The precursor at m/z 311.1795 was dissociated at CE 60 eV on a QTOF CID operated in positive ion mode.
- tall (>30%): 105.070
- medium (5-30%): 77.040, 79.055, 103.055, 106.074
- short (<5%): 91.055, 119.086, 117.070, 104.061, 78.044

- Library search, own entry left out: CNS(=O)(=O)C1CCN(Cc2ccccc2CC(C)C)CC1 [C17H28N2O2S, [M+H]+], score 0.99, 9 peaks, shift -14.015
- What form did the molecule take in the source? [M+H]+
- Possible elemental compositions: C24H22 (+0.2 ppm), C16H26N2O2S (+2.3 ppm), C13H25ClF2N4 (-4.4 ppm), C11H27ClN6S (+5.1 ppm), C8H23ClN10O (-7.3 ppm); 24 CHNOPSFCl formulas within 10 ppm
- Predicted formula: C16H26N2O2S
- Fragment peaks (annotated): 119.086 C9H11+, 105.070 C8H9+, 103.055 C8H7+, 91.055 C7H7+, 79.055 C6H7+, 77.040 C6H5+
- Do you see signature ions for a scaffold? 91.055 = benzyl/tropylium, 77.040 = phenyl
- Detected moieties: tertiary amine, sulfonamide, benzene ring, piperidine
- Write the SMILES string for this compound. CC(C)Cc1ccccc1CN1CCC(S(N)(=O)=O)CC1
